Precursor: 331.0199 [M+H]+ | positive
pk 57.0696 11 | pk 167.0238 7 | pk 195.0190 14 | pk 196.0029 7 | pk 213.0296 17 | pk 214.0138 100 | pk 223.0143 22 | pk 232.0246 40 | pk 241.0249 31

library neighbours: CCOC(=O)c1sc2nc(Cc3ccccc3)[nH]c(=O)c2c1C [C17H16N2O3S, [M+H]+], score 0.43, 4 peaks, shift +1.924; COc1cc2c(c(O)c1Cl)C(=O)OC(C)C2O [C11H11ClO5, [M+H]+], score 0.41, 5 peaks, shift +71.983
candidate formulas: C12H14ClF3OS2 (-0.1 ppm), C14H6N2O8 (+0.6 ppm), C10H3ClN10O2 (-0.8 ppm), C7H15Cl2F2N2O4P (+3.5 ppm), C8H7F4N4O4P (-4.5 ppm); 62 CHNOPSFCl formulas within 5 ppm
formula: C14H6N2O8
fragments: 241.0249 C12H5N2O4+; 223.0143 C12H3N2O3+; 214.0138 C11H4NO4+; 213.0296 C11H5N2O3+; 195.0190 C11H3N2O2+
class: Organoheterocyclic compounds > Quinolines and derivatives > Pyrroloquinolines
np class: Alkaloids / Nicotinic acid alkaloids
groups: carboxylic acid, ketone, pyridine
name: pyrroloquinoline quinone
smiles: O=C(O)c1cc(C(=O)O)nc2c1-c1[nH]c(C(=O)O)cc1C(=O)C2=O
main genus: Theonella
instrument: Orbitrap ID-X
collision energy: NCE 60
